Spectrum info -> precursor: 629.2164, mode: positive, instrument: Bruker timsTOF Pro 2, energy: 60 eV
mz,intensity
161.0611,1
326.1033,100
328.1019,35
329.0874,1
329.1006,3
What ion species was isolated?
[2M+Na]+
Elemental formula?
C16H18ClN3O
Which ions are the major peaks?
326.1033 C16H18ClN3NaO+
